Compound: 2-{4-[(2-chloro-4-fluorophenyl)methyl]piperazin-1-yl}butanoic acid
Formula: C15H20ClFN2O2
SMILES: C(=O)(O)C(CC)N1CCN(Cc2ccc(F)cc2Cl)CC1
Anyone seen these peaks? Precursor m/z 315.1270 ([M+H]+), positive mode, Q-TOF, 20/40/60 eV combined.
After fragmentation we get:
143.0062/1.00 "C7H5ClF+"
315.1274/0.59 "C15H21ClFN2O2+"
269.1218/0.14 "C14H19ClFN2+"
127.1235/0.10 "C7H15N2+"
107.0297/0.08 "C7H4F+"
84.0687/0.07 "C4H8N2+"
108.0366/0.05 "C7H5F+"
83.0612/0.04 "C4H7N2+"
116.9904/0.03
171.1137/0.03 "C8H15N2O2+"
99.0920/0.02 "C5H11N2+"
